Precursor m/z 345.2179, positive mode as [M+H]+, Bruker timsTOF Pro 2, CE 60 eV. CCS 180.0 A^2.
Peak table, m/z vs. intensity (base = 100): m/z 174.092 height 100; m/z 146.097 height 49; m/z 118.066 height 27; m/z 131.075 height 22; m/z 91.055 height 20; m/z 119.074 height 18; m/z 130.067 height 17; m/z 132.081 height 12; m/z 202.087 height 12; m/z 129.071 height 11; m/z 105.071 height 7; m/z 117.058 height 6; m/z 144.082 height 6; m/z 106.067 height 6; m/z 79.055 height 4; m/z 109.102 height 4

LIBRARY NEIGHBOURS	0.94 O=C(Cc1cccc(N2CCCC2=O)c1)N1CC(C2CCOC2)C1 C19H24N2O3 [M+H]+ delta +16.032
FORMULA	C20H28N2O3
DIAGNOSTIC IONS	91.055 = benzyl/tropylium
SMILES	CCC1(CNC(=O)Cc2cccc(N3CCCC3=O)c2)CCOCC1
